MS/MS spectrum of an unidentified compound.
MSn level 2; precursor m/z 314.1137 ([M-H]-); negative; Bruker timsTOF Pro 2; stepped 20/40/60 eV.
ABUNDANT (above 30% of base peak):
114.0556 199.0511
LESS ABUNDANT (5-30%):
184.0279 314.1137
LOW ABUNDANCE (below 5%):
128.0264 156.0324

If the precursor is [M-H]-, then M = 314.1137 + 1.0073 = 315.1210 Da.
formula_candidates=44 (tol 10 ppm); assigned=C16H17N3O4; error=-2.9 ppm; rdbe=10
Fragments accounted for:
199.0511 C11H7N2O2-, loss of C5H9NO2
184.0279 C10H4N2O2-, loss of C6H12NO2
114.0556 C5H8NO2-, loss of C11H8N2O2
Formula C16H17N3O4 - structure O=c1c2ccccc2c(CC(=O)N2CCCC2C(=O)O)nn1C.
